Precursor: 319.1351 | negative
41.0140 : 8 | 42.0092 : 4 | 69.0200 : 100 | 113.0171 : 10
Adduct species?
[M-H]-
Possible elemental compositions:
C18H21FO4 (0.0 ppm), C9H23F2N4O4P (-0.4 ppm), C16H23F3OS (+0.6 ppm), C14H20N6OS (+1.4 ppm); 22 CHNOPSFCl formulas within 5 ppm
What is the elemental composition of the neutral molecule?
C14H20N6OS
Which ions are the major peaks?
69.0200 CHN4-
Identify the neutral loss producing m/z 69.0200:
C13H18N2OS
Molecular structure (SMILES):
Cc1cnc(NC(=O)CC2(Cn3cnnn3)CCCCC2)s1
MS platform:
Orbitrap ID-X
Which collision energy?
60% (normalized)
